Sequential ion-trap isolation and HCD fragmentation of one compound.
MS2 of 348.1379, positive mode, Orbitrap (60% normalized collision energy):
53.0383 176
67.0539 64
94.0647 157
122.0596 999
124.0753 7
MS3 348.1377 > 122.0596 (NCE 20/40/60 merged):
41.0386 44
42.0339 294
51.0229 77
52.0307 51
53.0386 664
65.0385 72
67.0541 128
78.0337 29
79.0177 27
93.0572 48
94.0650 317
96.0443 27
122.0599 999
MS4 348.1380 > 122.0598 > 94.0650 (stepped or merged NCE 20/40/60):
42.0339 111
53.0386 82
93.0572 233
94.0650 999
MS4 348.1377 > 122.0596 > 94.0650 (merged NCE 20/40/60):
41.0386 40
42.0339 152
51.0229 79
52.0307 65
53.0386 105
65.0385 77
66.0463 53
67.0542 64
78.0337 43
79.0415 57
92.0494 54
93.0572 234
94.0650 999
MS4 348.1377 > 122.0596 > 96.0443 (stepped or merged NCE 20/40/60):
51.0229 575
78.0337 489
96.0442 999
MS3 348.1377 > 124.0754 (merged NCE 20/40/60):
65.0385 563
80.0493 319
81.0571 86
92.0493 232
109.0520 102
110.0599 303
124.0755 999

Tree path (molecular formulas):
C17H22N3O3S+ -(C10H14N2O2S)-> C7H8NO+ -(CO)-> C6H8N+
C17H22N3O3S+ -(C10H14N2O2S)-> C7H8NO+ -(CO)-> C6H8N+
C17H22N3O3S+ -(C10H14N2O2S)-> C7H8NO+ -(C2H2)-> C5H6NO+
C17H22N3O3S+ -(C10H12N2O2S)-> C7H10NO+
What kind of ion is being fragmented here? [M+H]+. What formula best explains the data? C17H21N3O3S. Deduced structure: COc1ccc(CN2CCC(NS(=O)(=O)c3ccccc3)C2)cn1. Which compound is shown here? N-{1-[(6-METHOXYPYRIDIN-3-YL)METHYL]PYRROLIDIN-3-YL}BENZENESULFONAMIDE.
